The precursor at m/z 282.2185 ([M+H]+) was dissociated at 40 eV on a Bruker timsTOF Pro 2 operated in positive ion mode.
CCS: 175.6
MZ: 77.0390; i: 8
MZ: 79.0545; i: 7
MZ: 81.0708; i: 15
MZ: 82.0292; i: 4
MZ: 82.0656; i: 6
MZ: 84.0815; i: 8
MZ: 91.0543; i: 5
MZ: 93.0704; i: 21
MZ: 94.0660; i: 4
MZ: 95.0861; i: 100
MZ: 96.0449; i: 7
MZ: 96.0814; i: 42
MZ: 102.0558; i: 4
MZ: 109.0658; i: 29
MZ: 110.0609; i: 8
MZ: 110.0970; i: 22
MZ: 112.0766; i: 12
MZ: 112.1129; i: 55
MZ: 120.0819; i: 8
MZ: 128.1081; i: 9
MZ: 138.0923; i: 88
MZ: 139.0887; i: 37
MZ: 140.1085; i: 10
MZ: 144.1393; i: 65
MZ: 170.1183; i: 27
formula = C15H27N3O2
fragments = 144.1393 C8H18NO+; 138.0923 C8H12NO+; 112.1129 C7H14N+; 96.0814 C6H10N+; 95.0861 C7H11+
smiles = COCCC1CCN(C(=O)NC2CC3(C2)CC3N)CC1
